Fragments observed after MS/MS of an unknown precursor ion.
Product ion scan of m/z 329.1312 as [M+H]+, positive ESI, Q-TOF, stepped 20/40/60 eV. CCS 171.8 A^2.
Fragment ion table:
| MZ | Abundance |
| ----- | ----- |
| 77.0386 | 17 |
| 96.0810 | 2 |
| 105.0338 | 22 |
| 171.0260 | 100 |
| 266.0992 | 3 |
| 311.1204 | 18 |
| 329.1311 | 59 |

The [M+H]+ assignment implies a neutral mass of 329.1312 - 1.0073 = 328.1239 Da.
Formula: C15H18F2N2O4, +1.4 ppm, RDBE 7 (one of 59 candidates at 10 ppm).
Identify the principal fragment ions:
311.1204 C15H17F2N2O3+, loss of water (H2O)
171.0260 C8H5F2O2+, loss of C7H14N2O2
105.0338 C7H5O+, loss of C8H14F2N2O3
77.0386 C6H5+, loss of C9H14F2N2O4; phenyl
Fragment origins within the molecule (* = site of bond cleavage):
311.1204 *C1(CC(N)=O)CCCN(Cc2ccc3c(c2)OC(F)(F)O3)C1
171.0260 *Cc1ccc2c(c1)OC(F)(F)O2
Final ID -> NC(=O)CC1(O)CCCN(Cc2ccc3c(c2)OC(F)(F)O3)C1 | C15H18F2N2O4
